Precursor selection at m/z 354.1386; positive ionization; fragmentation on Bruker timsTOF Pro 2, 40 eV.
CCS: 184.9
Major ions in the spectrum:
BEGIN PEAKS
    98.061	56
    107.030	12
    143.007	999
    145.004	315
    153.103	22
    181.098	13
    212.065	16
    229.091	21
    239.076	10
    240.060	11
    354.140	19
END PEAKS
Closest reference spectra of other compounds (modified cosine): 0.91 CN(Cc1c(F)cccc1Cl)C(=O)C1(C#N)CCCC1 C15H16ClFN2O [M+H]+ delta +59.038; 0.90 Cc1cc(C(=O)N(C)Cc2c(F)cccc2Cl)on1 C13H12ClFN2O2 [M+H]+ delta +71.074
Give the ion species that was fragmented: [M+H]+
What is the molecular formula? C17H21ClFN3O2
Major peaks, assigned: 143.007 C7H5ClF+; 98.061 C5H8NO+
SMILES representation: O=C1CCCC(C(=O)NC2CCN(Cc3ccc(Cl)cc3F)C2)N1
